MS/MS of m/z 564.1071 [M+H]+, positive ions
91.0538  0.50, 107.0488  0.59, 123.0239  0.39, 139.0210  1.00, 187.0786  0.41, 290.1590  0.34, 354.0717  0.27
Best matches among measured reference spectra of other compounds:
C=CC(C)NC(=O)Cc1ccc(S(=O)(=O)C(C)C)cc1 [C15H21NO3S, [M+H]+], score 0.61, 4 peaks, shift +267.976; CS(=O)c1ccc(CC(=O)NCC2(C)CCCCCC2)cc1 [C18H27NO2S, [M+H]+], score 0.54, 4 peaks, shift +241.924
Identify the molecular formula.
C25H20F7NO4S
Fragment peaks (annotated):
139.0210 C7H7OS+; 91.0538 C7H7+
State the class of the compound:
Benzenoids > Benzene and substituted derivatives > Biphenyls and derivatives
Give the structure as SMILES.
CCS(=O)(=O)c1ccc(CC(=O)Nc2ccc(-c3ccc(C(O)(C(F)(F)F)C(F)(F)F)cc3F)cc2)cc1
MS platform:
Orbitrap ID-X
CE:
45% (normalized)
